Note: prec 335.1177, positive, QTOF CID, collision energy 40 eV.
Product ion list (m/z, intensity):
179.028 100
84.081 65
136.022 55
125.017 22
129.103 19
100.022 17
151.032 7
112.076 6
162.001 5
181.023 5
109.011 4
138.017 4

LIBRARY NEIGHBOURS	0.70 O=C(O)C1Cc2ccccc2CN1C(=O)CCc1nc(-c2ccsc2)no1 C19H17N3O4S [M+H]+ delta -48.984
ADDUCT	[M+H]+
NEUTRAL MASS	334.1100
FORMULA	C15H18N4O3S
FRAGMENTS	179.028 C8H7N2OS+; 162.001 C8H4NOS+; 151.032 C7H7N2S+; 129.103 C6H13N2O+; 125.017 C5H5N2S+; 112.076 C6H10NO+; 84.081 C5H10N+
SMILES	C1(=O)NCCCCC1NC(=O)CCc1nc(-c2ccsc2)no1
